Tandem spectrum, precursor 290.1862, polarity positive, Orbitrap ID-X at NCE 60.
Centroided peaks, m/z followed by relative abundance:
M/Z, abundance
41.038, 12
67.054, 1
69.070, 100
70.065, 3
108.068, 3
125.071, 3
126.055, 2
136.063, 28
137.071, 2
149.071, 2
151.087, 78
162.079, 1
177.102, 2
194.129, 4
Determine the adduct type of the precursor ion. [M+H]+
Neutral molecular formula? C16H23N3O2
Propose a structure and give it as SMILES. COc1ccc(N2CCN(C(=O)C3CCCC3)CC2)nc1
